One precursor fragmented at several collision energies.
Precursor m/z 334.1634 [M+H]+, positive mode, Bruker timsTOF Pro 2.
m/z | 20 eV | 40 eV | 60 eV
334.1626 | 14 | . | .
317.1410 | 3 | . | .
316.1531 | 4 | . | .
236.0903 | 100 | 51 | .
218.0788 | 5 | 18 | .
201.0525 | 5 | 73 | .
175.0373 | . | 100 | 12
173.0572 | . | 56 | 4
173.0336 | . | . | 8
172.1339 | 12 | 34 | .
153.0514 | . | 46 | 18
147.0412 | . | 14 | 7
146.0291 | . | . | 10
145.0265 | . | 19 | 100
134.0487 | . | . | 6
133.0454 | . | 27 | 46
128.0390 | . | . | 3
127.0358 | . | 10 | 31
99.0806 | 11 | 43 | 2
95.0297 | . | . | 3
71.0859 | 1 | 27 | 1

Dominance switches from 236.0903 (C10H13F3NO2+) to 145.0265 (C7H4F3+) across the collision energy range.
{"fragments": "236.0903 C10H13F3NO2+; 218.0788 C10H11F3NO+; 201.0525 C10H8F3O+; 175.0373 C8H6F3O+; 173.0572 C9H8F3+; 172.1339 C9H18NO2+; 153.0514 C9H7F2+; 147.0412 C7H6F3+", "formula": "C16H22F3NO3", "smiles": "CC(C)(C)CC(=O)NCC(O)COc1ccc(C(F)(F)F)cc1"}
